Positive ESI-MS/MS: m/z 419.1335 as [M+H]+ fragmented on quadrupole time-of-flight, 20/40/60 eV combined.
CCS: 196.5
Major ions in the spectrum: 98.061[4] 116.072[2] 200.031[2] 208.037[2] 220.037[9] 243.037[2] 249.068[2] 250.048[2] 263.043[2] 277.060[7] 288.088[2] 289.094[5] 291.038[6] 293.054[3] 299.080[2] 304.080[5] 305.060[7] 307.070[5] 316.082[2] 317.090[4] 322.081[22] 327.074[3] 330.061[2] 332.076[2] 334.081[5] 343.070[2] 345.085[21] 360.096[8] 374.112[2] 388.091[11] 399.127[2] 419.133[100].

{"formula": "C20H17F3N4O3", "name": "2-(1-{3-methyl-6-[3-(trifluoromethyl)phenyl]-[1,2]oxazolo[5,4-b]pyridine-4-carbonyl}azetidin-3-yl)acetamide", "smiles": "FC(F)(F)c1cccc(-c2cc(C(=O)N3CC(CC(N)=O)C3)c3c(C)noc3n2)c1"}
